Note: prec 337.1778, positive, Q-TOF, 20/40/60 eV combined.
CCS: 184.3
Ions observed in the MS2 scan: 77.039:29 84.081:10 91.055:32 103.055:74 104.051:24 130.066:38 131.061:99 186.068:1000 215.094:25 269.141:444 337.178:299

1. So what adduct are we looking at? [M+H]+
2. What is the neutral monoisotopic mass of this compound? 336.1699
3. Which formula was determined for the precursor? C18H21N6O+
4. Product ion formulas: 269.141 C15H17N4O+; 186.068 C10H8N3O+; 131.061 C8H7N2+; 91.055 C7H7+
5. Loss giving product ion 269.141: C3H4N2
6. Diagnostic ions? 77.039 = phenyl
7. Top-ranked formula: C18H20N6O
8. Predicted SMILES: C1(n2cccn2)CCCN(C(=O)c2cnn(-c3cccc(C)c3)n2)C1
9. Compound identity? 1-[2-(3-methylphenyl)-2H-1,2,3-triazole-4-carbonyl]-3-(1H-pyrazol-1-yl)piperidine
